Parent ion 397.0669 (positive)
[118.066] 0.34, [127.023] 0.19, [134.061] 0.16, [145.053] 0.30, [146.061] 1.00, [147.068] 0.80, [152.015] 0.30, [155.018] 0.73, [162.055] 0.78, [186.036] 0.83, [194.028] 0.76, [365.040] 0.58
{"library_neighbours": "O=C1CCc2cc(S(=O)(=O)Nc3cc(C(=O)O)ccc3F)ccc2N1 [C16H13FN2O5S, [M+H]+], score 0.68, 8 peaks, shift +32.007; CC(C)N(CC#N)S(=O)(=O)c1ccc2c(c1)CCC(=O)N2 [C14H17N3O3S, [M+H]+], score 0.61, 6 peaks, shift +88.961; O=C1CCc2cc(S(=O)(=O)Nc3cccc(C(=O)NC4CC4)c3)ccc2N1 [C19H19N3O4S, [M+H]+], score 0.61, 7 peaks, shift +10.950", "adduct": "[M+H]+", "formula": "C17H14F2N2O5S", "precursor_ion": "C17H15F2N2O5S+", "fragments": "365.040 C16H11F2N2O4S+, 186.036 C8H6F2NO2+, 147.068 C9H9NO+", "name": "methyl 2,4-difluoro-5-(2-oxo-1,2,3,4-tetrahydroquinoline-6-sulfonamido)benzoate", "smiles": "COC(=O)c1cc(NS(=O)(=O)c2ccc3c(c2)CCC(=O)N3)c(F)cc1F", "instrument": "Bruker timsTOF Pro 2", "collision_energy": "40 eV", "ccs": "188.3"}
